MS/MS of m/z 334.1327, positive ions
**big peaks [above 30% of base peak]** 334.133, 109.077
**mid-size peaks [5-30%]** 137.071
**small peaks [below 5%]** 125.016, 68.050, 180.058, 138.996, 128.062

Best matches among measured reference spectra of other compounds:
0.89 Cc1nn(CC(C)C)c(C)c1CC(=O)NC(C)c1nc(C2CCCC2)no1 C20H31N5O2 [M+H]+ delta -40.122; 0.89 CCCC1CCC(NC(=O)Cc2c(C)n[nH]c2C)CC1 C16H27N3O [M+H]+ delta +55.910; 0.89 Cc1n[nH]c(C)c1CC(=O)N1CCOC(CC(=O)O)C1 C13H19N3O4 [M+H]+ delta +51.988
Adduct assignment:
[M+H]+
Empirical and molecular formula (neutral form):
C17H20ClN3O2
Fragmentation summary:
137.071 C7H9N2O+, 125.016 C7H6Cl+, 109.077 C6H9N2+
Which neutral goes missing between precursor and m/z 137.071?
C10H12ClNO
List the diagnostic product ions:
125.016 = chlorobenzyl
Report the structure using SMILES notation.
Cc1n[nH]c(C)c1CC(=O)N1CCC(O)C1c1ccc(Cl)cc1
Compound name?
rac-1-[(2R,3R)-2-(4-chlorophenyl)-3-hydroxypyrrolidin-1-yl]-2-(3,5-dimethyl-1H-pyrazol-4-yl)ethan-1-one
MS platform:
Bruker timsTOF Pro 2
Which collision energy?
20/40/60 eV combined
CCS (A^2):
183.8
